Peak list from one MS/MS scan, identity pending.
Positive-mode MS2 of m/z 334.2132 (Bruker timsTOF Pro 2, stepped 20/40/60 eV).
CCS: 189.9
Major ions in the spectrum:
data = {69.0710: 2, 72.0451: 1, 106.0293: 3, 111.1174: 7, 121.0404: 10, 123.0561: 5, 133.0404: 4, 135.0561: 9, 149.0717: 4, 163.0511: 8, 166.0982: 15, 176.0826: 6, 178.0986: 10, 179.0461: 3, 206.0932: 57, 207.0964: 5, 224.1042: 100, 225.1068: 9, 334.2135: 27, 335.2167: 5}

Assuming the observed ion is [M+H]+, M is 334.2132 - 1.0073 = 333.2059 Da.
Even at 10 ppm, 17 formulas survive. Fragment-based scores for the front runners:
C11H27N9OS 0.0 ppm, 14%
C18H27N3O3 +2.0 ppm, 92%
C16H29F2N3S +2.7 ppm, 42%
C13H28ClN7O +4.6 ppm, 25%
C12H28N7O2P +5.1 ppm, 11%
The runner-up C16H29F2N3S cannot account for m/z 166.0982, which C18H27N3O3 explains as C8H12N3O+.
The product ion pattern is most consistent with C18H27N3O3 (mass error +2.0 ppm, RDBE 7).
Fragments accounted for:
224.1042 C10H14N3O3+, loss of C8H14
206.0932 C10H12N3O2+, loss of C8H16O
178.0986 C9H12N3O+, loss of C9H16O2
166.0982 C8H12N3O+, loss of C10H16O2
121.0404 C6H5N2O+, loss of C12H23NO2
For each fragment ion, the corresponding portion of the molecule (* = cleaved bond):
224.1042 *OCC(=O)Nc1ccc(C(=O)N(C)C)cn1
206.0932 *CC(=O)Nc1ccc(C(=O)N(C)C)cn1
166.0982 *Nc1ccc(C(=O)N(C)C)cn1
Conclusion: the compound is CCC1CCCCC1OCC(=O)Nc1ccc(C(=O)N(C)C)cn1, formula C18H27N3O3.
